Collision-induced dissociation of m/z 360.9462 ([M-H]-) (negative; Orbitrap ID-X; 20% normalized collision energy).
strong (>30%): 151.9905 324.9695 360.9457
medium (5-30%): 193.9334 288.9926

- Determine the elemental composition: C14H10Cl4N2O
- What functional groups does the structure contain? phenol, aniline nitrogen, benzene ring, aryl chloride
- 2D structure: CC(=NNc1c(Cl)cc(Cl)cc1Cl)c1cc(Cl)ccc1O
- What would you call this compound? Mitochondrial Fusion Promoter M1
